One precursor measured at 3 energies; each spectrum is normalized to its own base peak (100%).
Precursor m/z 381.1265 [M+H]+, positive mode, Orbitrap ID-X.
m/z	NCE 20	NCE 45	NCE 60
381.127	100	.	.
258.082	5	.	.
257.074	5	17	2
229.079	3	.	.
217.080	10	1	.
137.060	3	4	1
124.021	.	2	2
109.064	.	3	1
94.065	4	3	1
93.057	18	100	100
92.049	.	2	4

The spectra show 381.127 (C21H21N2O3S+) as the strongest signal at low energy, with 93.057 (C6H7N+) taking its place at high energy.
FORMULA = C21H20N2O3S
SMILES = COc1ccc(OCC(=O)Nc2ccc(SCc3cccnc3)cc2)cc1
